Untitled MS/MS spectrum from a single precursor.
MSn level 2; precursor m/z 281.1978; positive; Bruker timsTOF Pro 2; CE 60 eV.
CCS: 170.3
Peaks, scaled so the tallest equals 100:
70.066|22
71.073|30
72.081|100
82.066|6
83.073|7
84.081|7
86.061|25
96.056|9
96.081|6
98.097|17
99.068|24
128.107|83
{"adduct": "[M+H]+", "formula": "C14H24N4O2", "smiles": "CCCn1[nH]ccc1=NC(=O)CN1CCOCC(C)C1"}
